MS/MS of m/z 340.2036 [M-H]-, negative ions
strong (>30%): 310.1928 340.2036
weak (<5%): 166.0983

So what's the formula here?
C20H27N3O2
Best-matching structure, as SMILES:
OCC1(c2ccccc2)CCCN(Cc2ccc(C(=O)N(C)C)[nH]2)C1
MS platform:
Bruker timsTOF Pro 2
CE:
20 eV
CCS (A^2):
187.0
